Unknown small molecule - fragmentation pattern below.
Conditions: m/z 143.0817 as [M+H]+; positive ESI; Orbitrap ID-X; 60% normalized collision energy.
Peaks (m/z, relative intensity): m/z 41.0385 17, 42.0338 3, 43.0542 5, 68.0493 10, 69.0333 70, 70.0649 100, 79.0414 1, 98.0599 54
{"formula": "C6H10N2O2", "smiles": "NC(=O)CN1CCCC1=O", "name": "piracetam"}
